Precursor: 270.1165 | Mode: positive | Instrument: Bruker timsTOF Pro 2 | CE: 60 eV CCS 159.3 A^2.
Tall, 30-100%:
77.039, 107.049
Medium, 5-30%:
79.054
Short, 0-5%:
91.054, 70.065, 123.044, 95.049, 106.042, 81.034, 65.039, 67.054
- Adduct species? [M+H]+
- Proposed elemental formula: C13H19NO3S
- Functional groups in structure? sulfonamide; benzene ring; pyrrolidine
- Inferred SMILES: CCOc1cc(C)ccc1S(=O)(=O)N1CCCC1
